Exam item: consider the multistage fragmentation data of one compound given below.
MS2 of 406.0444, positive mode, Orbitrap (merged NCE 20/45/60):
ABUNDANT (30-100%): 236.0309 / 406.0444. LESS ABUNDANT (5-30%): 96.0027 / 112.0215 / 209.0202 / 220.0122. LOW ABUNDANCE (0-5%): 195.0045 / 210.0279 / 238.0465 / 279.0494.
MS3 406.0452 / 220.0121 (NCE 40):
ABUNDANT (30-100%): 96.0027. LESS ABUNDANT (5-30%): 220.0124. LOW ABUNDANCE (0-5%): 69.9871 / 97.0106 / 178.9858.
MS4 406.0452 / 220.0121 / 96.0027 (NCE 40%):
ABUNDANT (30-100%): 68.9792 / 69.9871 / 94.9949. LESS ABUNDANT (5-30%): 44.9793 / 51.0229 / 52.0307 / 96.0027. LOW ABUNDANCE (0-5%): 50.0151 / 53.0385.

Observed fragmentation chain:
C18H17ClN3O2S2+, minus C8H9ClNO2 gives C10H8N2S2+, minus C5H4N2S gives C5H4S+
{"adduct": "[M+H]+", "formula": "C18H16ClN3O2S2", "name": "GNF-Pf-2618", "smiles": "Cc1nc(-c2nc3c(s2)CN(C(=O)COc2ccc(Cl)cc2)CC3)cs1"}
